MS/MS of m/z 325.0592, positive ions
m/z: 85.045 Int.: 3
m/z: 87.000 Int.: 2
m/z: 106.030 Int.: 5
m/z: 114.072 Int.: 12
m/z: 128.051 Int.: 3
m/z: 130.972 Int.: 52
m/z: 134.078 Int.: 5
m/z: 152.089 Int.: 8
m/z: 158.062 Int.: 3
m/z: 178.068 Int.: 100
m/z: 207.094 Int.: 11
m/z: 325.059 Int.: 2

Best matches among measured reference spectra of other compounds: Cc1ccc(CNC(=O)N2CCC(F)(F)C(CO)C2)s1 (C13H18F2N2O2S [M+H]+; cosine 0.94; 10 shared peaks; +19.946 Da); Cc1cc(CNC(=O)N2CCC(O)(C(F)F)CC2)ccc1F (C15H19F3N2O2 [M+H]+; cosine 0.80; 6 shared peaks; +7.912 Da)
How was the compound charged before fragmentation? [M+H]+
Identify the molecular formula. C12H15ClF2N2O2S
Molecular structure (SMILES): O=C(NCc1ccc(Cl)s1)N1CCC(F)(F)C(CO)C1
Molecule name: N-[(5-chlorothiophen-2-yl)methyl]-4,4-difluoro-3-(hydroxymethyl)piperidine-1-carboxamide
Instrument: Bruker timsTOF Pro 2
CE: stepped 20/40/60 eV
Collision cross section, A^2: 168.3
